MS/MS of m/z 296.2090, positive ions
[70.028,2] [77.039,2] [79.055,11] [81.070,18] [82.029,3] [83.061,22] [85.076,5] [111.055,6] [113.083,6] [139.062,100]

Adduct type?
[M+H]+
Give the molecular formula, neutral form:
C14H25N5O2
Main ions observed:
139.062 C5H7N4O+, 111.055 C5H7N2O+, 83.061 C4H7N2+, 81.070 C6H9+, 79.055 C6H7+
Connectivity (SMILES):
Cc1c(NC(=O)NC(C)(CO)C2CCCCC2)nnn1C
Instrument:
Bruker timsTOF Pro 2
Which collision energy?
60 eV
Collision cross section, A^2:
172.3
